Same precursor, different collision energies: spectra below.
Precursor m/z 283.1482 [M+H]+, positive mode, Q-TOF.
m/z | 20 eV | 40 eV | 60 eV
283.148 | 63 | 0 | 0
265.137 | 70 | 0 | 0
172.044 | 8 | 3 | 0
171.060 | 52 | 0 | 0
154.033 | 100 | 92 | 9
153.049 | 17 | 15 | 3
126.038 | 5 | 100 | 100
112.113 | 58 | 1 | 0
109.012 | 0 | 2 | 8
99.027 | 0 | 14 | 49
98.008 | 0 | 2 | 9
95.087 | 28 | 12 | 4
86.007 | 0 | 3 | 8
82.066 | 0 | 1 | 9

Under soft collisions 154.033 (C7H8NOS+) leads; under hard collisions 126.038 (C6H8NS+) leads.
Peak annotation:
265.137 C14H21N2OS+; 171.060 C7H11N2OS+; 154.033 C7H8NOS+; 153.049 C7H9N2S+; 126.038 C6H8NS+; 112.113 C7H14N+; 95.087 C7H11+
Molecular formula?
C14H22N2O2S
Predicted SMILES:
CC(C)c1scnc1C(=O)NC(CO)C1CCCC1
